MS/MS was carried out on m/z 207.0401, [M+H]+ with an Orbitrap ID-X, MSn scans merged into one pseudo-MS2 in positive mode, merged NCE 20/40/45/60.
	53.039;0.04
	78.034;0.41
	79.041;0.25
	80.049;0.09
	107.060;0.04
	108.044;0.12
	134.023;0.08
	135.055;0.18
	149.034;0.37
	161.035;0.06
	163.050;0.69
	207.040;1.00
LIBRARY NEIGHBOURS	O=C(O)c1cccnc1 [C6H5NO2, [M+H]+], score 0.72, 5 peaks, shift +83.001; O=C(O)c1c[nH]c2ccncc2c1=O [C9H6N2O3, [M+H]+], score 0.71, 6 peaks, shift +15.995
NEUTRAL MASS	206.0328
CANDIDATE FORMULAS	C9H6N2O4 (+0.3 ppm), C7H8F2N2OS (+1.4 ppm), C4H9F3N2O2S (-4.2 ppm); 6 CHNOPSFCl formulas within 5 ppm
FORMULA	C9H6N2O4
PRECURSOR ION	C9H7N2O4+
NEUTRAL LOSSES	CO2 (carbon dioxide) to 163.050
SMILES	O=C(O)CN1C(=O)c2ccncc2C1=O
